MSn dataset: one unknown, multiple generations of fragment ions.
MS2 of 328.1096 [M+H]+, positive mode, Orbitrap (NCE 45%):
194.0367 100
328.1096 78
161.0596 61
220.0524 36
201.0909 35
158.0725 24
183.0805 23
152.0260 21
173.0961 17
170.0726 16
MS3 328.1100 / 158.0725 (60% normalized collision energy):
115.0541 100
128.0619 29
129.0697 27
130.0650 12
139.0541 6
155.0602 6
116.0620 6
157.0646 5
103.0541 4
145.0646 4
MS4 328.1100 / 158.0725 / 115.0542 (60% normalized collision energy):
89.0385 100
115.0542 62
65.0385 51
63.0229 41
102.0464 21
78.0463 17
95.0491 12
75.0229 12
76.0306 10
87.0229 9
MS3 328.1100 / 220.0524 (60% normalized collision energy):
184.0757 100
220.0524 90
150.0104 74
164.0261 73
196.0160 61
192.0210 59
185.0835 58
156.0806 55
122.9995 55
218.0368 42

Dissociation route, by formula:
C19H19ClNO2+, minus C7H8O gives C12H11ClNO+
1. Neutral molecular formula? C19H18ClNO2
2. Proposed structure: COc1ccc(C2CC(=O)C=C(Nc3ccc(Cl)cc3)C2)cc1
